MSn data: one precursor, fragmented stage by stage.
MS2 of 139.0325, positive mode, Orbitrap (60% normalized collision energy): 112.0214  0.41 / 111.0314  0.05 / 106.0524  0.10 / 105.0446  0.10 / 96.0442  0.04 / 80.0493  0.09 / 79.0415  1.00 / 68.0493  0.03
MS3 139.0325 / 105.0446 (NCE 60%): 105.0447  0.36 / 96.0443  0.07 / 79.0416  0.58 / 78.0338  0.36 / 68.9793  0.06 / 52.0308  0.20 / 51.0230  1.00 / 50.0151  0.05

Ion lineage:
C6H7N2S+, minus H2S gives C6H5N2+
Which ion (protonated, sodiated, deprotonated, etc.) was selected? [M+H]+. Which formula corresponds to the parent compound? C6H6N2S. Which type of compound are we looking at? Organoheterocyclic compounds > Pyridines and derivatives. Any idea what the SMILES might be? NC(=S)c1ccncc1. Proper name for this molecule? Thioisonicotinamide.
